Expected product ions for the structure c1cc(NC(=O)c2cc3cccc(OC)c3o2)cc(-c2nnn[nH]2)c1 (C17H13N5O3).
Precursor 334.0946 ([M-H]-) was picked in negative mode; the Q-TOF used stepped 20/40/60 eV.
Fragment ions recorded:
[132.0220,23], [133.0296,100] (C8H5O2-), [158.0252,7] (C9H4NO2-), [206.0617,10] (C14H8NO-), [220.0532,17], [234.0569,15] (C15H8NO2-), [262.0511,9], [263.0598,17], [278.0825,84], [291.0788,7], [306.0890,34], [334.0957,74] (C17H12N5O3-)
